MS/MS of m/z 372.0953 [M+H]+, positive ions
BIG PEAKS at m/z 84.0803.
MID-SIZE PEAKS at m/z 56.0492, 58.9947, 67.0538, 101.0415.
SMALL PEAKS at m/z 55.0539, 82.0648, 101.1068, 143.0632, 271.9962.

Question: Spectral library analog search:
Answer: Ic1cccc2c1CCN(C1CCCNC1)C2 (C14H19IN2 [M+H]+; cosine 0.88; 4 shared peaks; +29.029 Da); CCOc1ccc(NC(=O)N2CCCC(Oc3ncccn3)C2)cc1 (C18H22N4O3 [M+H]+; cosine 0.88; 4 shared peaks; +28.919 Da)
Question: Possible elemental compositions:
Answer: C13H22FNO6S2 (+2.1 ppm), C21H16ClF2NO (-2.2 ppm), C15H24Cl2FNO2S (-2.3 ppm), C14H15F6N3S (-2.9 ppm), C15H19FN3O3PS (+3.1 ppm); 64 CHNOPSFCl formulas within 5 ppm
Question: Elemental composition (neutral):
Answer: C14H15F6N3S
Question: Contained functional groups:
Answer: secondary amine, aniline nitrogen, benzene ring, pyrrolidine, trifluoromethyl
Question: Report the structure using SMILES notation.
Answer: FC(F)(F)c1cc(NC(=S)NCC2CCCN2)cc(C(F)(F)F)c1
Question: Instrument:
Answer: Orbitrap ID-X
Question: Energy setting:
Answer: NCE 60%
